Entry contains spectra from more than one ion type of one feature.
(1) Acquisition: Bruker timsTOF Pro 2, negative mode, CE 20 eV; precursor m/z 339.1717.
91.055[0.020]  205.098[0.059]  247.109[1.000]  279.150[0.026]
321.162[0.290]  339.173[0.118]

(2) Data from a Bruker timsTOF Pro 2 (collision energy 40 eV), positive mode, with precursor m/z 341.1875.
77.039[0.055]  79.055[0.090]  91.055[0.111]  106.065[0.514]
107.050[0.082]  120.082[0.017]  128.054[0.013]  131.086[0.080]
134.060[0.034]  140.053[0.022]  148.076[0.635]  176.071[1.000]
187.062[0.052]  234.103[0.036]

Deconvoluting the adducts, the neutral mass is 340.1790 from 339.1717 as [M-H]-, 340.1802 from 341.1875 as [M+H]+.
Q: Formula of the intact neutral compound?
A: C20H24N2O3
Q: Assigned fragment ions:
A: from the [M-H]- precursor, 321.162 C20H21N2O2-; 247.109 C13H15N2O3-; 205.098 C11H13N2O2-
Q: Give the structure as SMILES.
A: CC(=O)Nc1ccc(C)c(C(=O)NC(C)C(O)Cc2ccccc2)c1
